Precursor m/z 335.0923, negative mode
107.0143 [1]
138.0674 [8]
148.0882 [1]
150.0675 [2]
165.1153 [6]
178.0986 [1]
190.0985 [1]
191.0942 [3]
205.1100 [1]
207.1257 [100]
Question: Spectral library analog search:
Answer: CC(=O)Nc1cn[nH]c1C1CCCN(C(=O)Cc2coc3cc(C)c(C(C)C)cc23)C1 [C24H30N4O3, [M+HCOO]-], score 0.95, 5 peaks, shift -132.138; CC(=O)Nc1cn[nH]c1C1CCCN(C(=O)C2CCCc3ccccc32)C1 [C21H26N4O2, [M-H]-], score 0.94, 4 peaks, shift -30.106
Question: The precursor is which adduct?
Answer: [M-H]-
Question: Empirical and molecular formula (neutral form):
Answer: C15H17ClN4O3
Question: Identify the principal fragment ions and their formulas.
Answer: 207.1257 C10H15N4O-; 165.1153 C8H13N4-; 138.0674 C6H8N3O-
Question: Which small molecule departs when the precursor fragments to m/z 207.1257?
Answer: C5HClO2
Question: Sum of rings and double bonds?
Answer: 9
Question: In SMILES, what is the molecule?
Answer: CC(=O)Nc1c[nH]nc1C1CCCN(C(=O)c2ccc(Cl)o2)C1
Question: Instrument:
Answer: Bruker timsTOF Pro 2
Question: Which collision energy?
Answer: 40 eV
Question: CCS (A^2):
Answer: 178.0
